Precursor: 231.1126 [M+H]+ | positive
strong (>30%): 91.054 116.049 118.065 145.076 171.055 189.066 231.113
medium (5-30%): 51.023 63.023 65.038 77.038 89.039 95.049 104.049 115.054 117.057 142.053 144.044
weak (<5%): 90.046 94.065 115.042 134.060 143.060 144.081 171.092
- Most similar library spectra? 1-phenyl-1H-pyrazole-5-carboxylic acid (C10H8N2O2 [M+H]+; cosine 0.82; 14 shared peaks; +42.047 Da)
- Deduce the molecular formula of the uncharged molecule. C13H14N2O2
- Assigned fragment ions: 189.066 C10H9N2O2+; 171.055 C10H7N2O+; 145.076 C9H9N2+
- Structure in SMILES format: c1(C(=O)O)cnn(-c2ccccc2)c1C(C)C
- MS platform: Orbitrap ID-X, MSn scans merged into one pseudo-MS2
- Energy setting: NCE 20/40/45/60 merged
